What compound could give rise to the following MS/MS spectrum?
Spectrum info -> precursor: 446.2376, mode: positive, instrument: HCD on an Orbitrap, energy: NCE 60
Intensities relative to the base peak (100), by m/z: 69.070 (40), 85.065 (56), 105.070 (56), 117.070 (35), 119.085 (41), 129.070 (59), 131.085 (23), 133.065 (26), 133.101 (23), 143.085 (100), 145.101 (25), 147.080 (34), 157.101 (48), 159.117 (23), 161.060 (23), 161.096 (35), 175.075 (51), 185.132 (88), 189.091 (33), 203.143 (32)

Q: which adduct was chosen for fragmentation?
[M+NH4]+
Exact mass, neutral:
428.2046
Formula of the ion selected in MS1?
C21H36NO9+
Note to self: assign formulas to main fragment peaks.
185.132 C14H17+; 143.085 C11H11+; 129.070 C10H9+
m/z 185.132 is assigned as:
C14H17+
Which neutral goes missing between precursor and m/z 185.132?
C7H19NO9
Are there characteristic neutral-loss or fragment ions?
69.070 = prenyl cation
Proposed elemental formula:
C21H32O9
Determine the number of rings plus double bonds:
6
How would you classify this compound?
Prenol lipids / Terpene lactones
Detected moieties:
lactone; alcohol; glycoside
Which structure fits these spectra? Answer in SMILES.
C=C1C(=O)OC2CC(C)=C(C(C)CCCOC3OC(CO)C(O)C(O)C3O)C(O)C12
